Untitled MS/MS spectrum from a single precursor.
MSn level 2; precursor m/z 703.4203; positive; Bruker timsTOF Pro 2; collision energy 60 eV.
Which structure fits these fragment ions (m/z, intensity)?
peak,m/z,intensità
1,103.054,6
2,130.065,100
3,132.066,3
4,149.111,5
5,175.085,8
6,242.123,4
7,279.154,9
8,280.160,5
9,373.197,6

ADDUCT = [2M+H]+
FORMULA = C20H25N5O
SMILES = Cc1nn(C)c(C)c1C1C(NCc2cccc3[nH]ccc23)CC(=O)N1C
